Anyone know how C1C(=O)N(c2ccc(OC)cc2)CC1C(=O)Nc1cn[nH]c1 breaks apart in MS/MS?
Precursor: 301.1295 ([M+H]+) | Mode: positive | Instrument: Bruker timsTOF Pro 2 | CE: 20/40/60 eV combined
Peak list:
77.0385 0.02 [C6H5+]
93.0572 0.05 [C6H7N+]
108.0573 0.10 [C5H6N3+]
121.0528 0.12 [C5H5N4+]
136.0762 1.00 [C8H10NO+]
166.0617 0.02 [C7H8N3O2+]
301.1301 0.09 [C15H17N4O3+]
CCS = 174.4
